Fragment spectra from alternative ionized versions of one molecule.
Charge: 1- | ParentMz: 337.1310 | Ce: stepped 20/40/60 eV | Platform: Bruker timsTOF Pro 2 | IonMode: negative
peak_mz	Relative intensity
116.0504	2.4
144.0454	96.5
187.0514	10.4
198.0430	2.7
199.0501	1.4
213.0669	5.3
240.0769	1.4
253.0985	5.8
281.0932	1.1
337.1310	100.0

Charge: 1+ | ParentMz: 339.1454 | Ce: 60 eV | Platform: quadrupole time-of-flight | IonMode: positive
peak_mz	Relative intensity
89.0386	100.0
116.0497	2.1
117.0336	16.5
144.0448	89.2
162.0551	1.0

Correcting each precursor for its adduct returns 338.1383 from 337.1310 as [M-H]-, 338.1381 from 339.1454 as [M+H]+.
FORMULA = C18H18N4O3
FRAGMENTS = from the [M+H]+ precursor, 144.0448 C9H6NO+
NAME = 3-[4-(3-methyl-1,2,4-oxadiazol-5-yl)piperidine-1-carbonyl]-1,2-dihydroisoquinolin-1-one
SMILES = Cc1noc(C2CCN(C(=O)c3cc4ccccc4c(=O)[nH]3)CC2)n1
